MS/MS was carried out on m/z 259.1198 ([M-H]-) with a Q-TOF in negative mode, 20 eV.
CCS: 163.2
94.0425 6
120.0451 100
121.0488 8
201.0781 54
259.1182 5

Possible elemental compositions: C13H16N4O2 (-1.0 ppm), C8H19F3N4S (-4.5 ppm), C10H17FN4O3 (-5.4 ppm), C9H12N10 (+9.4 ppm), C13H21FO2S (+9.4 ppm); 14 CHNOPSFCl formulas within 10 ppm
Best-fit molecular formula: C13H16N4O2
Count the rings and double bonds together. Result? 8
Notes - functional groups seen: amide; alcohol; benzene ring
Top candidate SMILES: c1ccccc1C(=O)NCc1cn(CC(C)O)nn1
